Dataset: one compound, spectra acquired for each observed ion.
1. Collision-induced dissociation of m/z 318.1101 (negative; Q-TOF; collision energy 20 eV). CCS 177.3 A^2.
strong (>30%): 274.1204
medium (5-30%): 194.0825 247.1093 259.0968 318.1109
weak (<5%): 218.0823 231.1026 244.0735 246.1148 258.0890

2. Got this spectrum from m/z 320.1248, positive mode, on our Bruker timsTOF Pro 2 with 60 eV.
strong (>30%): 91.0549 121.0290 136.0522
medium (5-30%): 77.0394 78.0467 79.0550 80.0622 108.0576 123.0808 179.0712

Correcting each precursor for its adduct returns 319.1174 from 318.1101 as [M-H]-; 319.1175 from 320.1248 as [M+H]+.
Question: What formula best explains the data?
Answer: C15H17N3O5
Question: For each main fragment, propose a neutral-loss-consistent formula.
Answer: from the [M+H]+ precursor, 136.0522 C6H6N3O+; 123.0808 C8H11O+; 108.0576 C5H6N3+; 91.0549 C7H7+; 77.0394 C6H5+
Question: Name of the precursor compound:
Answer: 2-[4-(3,5-dimethoxy-4-methylbenzamido)-1H-pyrazol-1-yl]acetic acid
Question: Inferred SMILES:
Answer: COc1cc(C(=O)Nc2cnn(CC(=O)O)c2)cc(OC)c1C
